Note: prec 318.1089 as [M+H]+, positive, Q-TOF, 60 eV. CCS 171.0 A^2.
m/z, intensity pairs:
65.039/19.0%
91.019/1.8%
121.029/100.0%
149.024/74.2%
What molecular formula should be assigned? C15H15N3O5. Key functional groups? amide, benzene ring, morpholine. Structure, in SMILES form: Cc1nnc(C2COCCN2C(=O)c2ccc3c(c2)OCO3)o1.
